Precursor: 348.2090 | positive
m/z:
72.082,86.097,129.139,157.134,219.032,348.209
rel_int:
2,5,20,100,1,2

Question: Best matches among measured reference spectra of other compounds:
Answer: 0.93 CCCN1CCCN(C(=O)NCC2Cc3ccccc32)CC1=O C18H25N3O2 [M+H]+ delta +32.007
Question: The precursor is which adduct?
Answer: [M+H]+
Question: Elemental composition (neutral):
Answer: C19H26FN3O2
Question: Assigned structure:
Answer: CCCN1CCCN(C(=O)NC2CC(c3ccccc3F)C2)CC1=O
Question: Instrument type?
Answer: Bruker timsTOF Pro 2
Question: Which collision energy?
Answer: 20 eV
Question: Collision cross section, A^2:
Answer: 188.6
